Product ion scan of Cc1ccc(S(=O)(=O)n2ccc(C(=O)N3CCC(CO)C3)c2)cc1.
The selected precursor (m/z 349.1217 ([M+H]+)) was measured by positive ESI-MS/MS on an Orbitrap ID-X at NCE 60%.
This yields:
43.018 8 C2H3O+
67.054 21 C5H7+
70.065 18 C4H8N+
84.080 26 C5H10N+
91.054 50 C7H7+
94.028 17 C5H4NO+
96.044 8 C5H6NO+
105.057 27
109.064 34
119.060 22 C7H7N2+
145.088 100
177.078 20 C10H11NO2+
